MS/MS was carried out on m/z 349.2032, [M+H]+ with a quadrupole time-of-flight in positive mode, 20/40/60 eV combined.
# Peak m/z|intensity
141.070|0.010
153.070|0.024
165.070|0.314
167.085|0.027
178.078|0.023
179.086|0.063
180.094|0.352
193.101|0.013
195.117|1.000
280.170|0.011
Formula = C21H24N4O
Smiles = Cc1ccc(C(NC(=O)CCCn2cncn2)c2ccccc2)cc1C
